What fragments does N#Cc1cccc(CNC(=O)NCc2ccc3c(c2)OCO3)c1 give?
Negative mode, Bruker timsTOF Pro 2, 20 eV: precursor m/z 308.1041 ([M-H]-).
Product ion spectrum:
131.0611 100 C8H7N2-
308.1031 75 C17H14N3O3-
148.0404 71 C8H6NO2-
157.0410 68 C9H5N2O-
176.0360 58 C9H6NO3-
102.0351 40 C7H4N-
157.0506 13
129.0454 8 C8H5N2-
